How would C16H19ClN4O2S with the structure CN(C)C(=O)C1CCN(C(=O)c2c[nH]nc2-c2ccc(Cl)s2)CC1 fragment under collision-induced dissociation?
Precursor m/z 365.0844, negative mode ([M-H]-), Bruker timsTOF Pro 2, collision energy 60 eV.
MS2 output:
strong (>30%): 105.976 116.980 117.988 118.996 172.982
medium (5-30%): 92.980 115.030 147.002 148.011 176.006 181.972 202.008 208.052 221.060 222.067
CCS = 187.5
